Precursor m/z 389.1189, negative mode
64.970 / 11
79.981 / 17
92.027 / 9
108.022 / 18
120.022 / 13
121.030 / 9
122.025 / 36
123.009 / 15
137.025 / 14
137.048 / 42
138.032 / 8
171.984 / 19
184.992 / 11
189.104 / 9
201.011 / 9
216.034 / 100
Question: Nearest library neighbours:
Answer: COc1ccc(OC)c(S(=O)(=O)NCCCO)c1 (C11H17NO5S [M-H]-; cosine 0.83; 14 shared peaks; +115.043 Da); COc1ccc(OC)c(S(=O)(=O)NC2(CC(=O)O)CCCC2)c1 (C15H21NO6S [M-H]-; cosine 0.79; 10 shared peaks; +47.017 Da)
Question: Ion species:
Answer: [M-H]-
Question: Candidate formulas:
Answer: C19H22N2O5S (+3.2 ppm), C18H24ClFO6 (+4.2 ppm), C16H26ClF3O3S (+4.7 ppm); 77 CHNOPSFCl formulas within 5 ppm
Question: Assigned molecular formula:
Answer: C19H22N2O5S
Question: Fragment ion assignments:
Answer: 216.034 C8H10NO4S-, 120.022 C7H4O2-, 79.981 H2NO2S-
Question: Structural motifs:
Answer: lactam; methoxy; sulfonamide; benzene ring
Question: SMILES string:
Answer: COc1ccc(OC)c(S(=O)(=O)NCC2CC(=O)N(c3ccccc3)C2)c1
Question: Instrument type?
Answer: Orbitrap ID-X
Question: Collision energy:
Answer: NCE 60%
